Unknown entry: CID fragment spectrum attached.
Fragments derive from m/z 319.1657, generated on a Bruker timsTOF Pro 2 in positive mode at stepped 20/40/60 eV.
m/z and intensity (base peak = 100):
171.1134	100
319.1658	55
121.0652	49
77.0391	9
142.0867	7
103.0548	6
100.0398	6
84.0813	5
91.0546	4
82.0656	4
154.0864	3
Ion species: [M+H]+. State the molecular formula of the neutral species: C17H22N2O4. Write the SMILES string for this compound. Cc1ccc(CC(=O)N2CCC(CN3CCOC3=O)C2)cc1O.
